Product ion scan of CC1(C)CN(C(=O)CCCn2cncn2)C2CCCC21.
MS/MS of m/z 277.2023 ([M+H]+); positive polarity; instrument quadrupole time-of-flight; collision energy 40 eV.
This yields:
81.070 : 10
86.060 : 28
98.060 : 24
109.101 : 3
123.117 : 7
140.107 : 6
179.144 : 3
208.170 : 100
CCS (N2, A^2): 165.1
